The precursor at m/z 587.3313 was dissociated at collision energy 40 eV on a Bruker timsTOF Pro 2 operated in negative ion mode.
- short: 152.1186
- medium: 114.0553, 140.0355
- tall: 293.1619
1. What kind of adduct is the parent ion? [2M-H]-
2. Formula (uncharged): C14H22N4O3
3. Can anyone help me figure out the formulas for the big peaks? 293.1619 C14H21N4O3-; 140.0355 C6H6NO3-; 114.0553 C5H8NO2-
4. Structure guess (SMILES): CCCCn1ncc(NC(=O)NC2CC(C(=O)O)C2)c1C
5. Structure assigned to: (1r,3r)-3-{[(1-butyl-5-methyl-1H-pyrazol-4-yl)carbamoyl]amino}cyclobutane-1-carboxylic acid
